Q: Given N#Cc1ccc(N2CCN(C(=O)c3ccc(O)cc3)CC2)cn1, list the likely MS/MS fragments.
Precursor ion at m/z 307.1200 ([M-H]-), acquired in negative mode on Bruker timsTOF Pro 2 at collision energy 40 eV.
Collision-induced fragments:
* [92.0269, 207]
* [93.0347, 434] = C6H5O-
* [103.0297, 233] = C6H3N2-
* [118.0414, 898] = C6H4N3-
* [131.0490, 415] = C9H7O-
* [132.0561, 284] = C7H6N3-
* [187.0987, 999] = C10H11N4-
* [307.1209, 362] = C17H15N4O2-
Collision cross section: 181.0
